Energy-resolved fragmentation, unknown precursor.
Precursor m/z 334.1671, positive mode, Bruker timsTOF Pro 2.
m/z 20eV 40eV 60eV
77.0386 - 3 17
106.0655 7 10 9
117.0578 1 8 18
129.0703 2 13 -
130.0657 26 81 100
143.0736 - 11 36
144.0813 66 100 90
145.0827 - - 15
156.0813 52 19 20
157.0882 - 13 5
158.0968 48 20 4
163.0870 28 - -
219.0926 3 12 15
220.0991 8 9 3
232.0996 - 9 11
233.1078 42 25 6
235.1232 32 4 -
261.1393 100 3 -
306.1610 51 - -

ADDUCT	[M+H]+
FRAGMENTS	158.0968 C11H12N+, 157.0882 C11H11N+, 156.0813 C11H10N+, 144.0813 C10H10N+, 143.0736 C10H9N+, 130.0657 C9H8N+, 129.0703 C10H9+, 117.0578 C8H7N+
FORMULA	C19H19N5O
SMILES	O=C(Cn1nnc2ccccc21)NCCCc1c[nH]c2ccccc12
